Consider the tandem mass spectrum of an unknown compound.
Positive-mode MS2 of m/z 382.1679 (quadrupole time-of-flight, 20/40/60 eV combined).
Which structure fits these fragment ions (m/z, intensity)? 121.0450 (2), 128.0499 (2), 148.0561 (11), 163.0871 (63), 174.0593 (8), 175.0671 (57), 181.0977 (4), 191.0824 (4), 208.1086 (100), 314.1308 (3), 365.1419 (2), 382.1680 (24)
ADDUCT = [M+H]+
NEUTRAL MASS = 381.1601
PRECURSOR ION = C20H21FN5O2+
FRAGMENTS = 208.1086 C10H14N3O2+, 191.0824 C10H11N2O2+, 175.0671 C10H8FN2+, 174.0593 C10H7FN2+, 163.0871 C9H11N2O+
FORMULA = C20H20FN5O2
RDBE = 13
GROUPS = amide; aniline nitrogen; benzene ring; pyridine; morpholine; imidazole; aryl fluoride
SMILES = O1CCN(c2ccnc(C(=O)NC(c3ccc(F)cc3)c3ncc[nH]3)c2)CC1
